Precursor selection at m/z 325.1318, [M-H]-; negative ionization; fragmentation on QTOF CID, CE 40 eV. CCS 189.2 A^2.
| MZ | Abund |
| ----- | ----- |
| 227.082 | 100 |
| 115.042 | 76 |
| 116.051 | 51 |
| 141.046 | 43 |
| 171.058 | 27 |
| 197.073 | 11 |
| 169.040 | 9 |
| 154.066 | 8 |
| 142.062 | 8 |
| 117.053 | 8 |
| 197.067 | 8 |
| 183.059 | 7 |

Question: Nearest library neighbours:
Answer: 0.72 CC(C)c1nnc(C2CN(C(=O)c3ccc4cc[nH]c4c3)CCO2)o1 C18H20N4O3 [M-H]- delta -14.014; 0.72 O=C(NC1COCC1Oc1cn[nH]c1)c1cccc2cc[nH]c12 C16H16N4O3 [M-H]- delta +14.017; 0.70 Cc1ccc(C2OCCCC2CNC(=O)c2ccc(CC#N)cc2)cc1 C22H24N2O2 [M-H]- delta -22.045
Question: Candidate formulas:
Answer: C11H20F2N4O5 (-3.4 ppm), C17H18N4O3 (+3.6 ppm), C12H18F4N4O2 (+7.6 ppm); 43 CHNOPSFCl formulas within 10 ppm
Question: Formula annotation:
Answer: C17H18N4O3
Question: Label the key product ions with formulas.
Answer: 227.082 C13H11N2O2-, 197.073 C12H9N2O-, 183.059 C11H7N2O-, 171.058 C10H7N2O-, 169.040 C10H5N2O-, 141.046 C9H5N2-, 116.051 C8H6N-, 115.042 C5H7O3-
Question: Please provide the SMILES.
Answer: Cn1cc(OC2COCC2NC(=O)c2ccc3[nH]ccc3c2)cn1
Question: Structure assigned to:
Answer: N-[(3S,4S)-4-[(1-methyl-1H-pyrazol-4-yl)oxy]oxolan-3-yl]-1H-indole-5-carboxamide
